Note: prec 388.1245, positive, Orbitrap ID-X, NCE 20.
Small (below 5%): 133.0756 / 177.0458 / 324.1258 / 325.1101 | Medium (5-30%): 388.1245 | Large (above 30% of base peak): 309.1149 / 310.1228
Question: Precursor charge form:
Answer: [M+H]+
Question: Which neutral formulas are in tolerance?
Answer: C18H18FN5O2S (+1.8 ppm), C10H22F4N3O6P (-2.6 ppm), C15H22ClF4N3S (+3.4 ppm); 64 CHNOPSFCl formulas within 5 ppm
Question: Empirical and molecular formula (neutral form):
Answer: C18H18FN5O2S
Question: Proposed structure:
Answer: COc1cc(F)ccc1-c1ncnc(Nc2cccc(CS(C)(=N)=O)c2)n1
Question: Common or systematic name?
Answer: Atuveciclib
